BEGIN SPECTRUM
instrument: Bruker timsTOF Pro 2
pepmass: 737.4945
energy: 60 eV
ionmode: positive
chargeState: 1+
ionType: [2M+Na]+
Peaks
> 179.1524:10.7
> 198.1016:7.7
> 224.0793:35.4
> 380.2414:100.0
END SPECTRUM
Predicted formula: C20H31N5O
Top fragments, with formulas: 380.2414 C20H31N5NaO+, 224.0793 C11H11N3NaO+, 179.1524 C9H20N2Na+
Inferred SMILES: CC(C)CN1CCC(NC(=O)NCCc2nn(C)c3ccccc23)CC1
